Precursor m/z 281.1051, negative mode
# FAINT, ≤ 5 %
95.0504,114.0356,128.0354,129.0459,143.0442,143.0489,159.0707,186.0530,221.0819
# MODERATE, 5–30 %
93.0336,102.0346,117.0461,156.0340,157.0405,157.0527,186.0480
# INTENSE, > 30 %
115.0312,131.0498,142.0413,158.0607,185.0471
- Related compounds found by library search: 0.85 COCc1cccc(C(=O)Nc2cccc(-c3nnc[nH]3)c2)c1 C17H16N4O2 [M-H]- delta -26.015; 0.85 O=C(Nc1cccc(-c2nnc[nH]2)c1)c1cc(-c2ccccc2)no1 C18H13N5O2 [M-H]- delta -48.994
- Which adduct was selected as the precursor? [M-H]-
- Give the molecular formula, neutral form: C15H14N4O2
- Formula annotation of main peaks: 185.0471 C9H5N4O-; 157.0527 C8H5N4-; 142.0413 C8H4N3-; 129.0459 C8H5N2-; 102.0346 C7H4N-; 93.0336 C6H5O-
- The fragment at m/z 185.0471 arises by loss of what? C6H8O
- What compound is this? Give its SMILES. Cc1cc(C)c(C(=O)Nc2cccc(-c3nnc[nH]3)c2)o1
- Instrument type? Bruker timsTOF Pro 2
- Energy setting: 60 eV
- CCS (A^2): 176.7
